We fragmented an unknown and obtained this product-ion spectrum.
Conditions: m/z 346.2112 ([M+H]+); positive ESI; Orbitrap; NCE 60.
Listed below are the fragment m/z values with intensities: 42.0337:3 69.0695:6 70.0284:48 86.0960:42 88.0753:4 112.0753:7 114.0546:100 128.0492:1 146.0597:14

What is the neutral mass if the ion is [M+H]+? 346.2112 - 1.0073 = 345.2039 Da.
How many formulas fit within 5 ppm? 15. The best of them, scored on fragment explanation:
C12H24FN9O2 +0.6 ppm, 93%
C13H28N7O2P -0.8 ppm, 93%
C19H27N3O3 -3.8 ppm, 100%
Preferred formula C19H27N3O3 -- -3.8 ppm, RDBE 8, strongest fragment support.
Can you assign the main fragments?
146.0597 C9H8NO+, loss of C10H20N2O2
114.0546 C5H8NO2+, loss of C14H20N2O
112.0753 C6H10NO+, loss of C13H18N2O2
88.0753 C4H10NO+, loss of C15H18N2O2
86.0960 C5H12N+, loss of C14H16N2O3
70.0284 C3H4NO+, loss of C16H24N2O2
69.0695 C5H9+, loss of C14H19N3O3
Verdict: O=C(NC(Cc1ccccc1)C(=O)N1CCCCC1)N1CCOCC1 (formula C19H27N3O3).
